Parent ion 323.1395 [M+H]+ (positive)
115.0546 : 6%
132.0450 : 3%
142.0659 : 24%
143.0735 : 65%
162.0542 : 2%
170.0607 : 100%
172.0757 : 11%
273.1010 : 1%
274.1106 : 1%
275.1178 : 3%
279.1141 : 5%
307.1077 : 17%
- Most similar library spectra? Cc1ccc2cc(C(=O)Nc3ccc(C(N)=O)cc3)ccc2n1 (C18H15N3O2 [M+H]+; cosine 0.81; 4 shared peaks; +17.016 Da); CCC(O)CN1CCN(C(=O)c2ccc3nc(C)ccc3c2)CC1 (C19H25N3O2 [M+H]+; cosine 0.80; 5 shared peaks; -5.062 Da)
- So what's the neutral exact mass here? 322.1317
- Candidate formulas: C11H20ClFN6O2 (+0.6 ppm), C19H18N2O3 (+1.5 ppm), C17H23O4P (-3.6 ppm); 48 CHNOPSFCl formulas within 10 ppm
- Deduce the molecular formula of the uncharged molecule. C19H18N2O3
- Fragment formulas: 307.1077 C18H15N2O3+; 279.1141 C17H15N2O2+; 275.1178 C18H15N2O+; 172.0757 C11H10NO+; 170.0607 C11H8NO+; 143.0735 C10H9N+; 142.0659 C10H8N+
- What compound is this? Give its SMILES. c1cc(OC)c(CO)cc1NC(=O)c1ccc2nc(C)ccc2c1
- Name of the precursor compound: N-[3-(hydroxymethyl)-4-methoxyphenyl]-2-methylquinoline-6-carboxamide
- Which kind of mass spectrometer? Bruker timsTOF Pro 2
- Which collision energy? 40 eV
- CCS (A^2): 182.8
